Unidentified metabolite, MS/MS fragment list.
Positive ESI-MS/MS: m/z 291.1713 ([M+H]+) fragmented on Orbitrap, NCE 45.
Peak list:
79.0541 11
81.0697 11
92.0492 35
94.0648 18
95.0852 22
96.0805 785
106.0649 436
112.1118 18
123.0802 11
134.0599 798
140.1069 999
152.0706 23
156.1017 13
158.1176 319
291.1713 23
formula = C16H22N2O3
smiles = O=C(O)CCC1CCCN(C(=O)CCc2cccnc2)C1
